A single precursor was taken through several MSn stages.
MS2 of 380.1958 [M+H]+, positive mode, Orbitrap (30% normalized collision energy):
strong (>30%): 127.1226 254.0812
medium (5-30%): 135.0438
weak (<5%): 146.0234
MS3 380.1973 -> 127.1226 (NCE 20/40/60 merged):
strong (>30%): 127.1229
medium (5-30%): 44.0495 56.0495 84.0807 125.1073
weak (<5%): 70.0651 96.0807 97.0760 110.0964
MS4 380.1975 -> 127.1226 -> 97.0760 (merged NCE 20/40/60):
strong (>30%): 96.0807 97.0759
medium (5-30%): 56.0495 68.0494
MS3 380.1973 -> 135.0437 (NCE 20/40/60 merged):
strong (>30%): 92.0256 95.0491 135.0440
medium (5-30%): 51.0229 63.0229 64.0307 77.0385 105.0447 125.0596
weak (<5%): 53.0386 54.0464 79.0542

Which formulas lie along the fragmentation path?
C22H26N3O3+ -(C15H11NO3)-> C7H15N2+ -(C2H6)-> C5H9N2+
C22H26N3O3+ -(C14H19N3O)-> C8H7O2+
Neutral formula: C22H25N3O3. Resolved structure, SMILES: COc1ccc(C(=O)Nc2ccccc2C(=O)N2CCN3CCCC3C2)cc1.
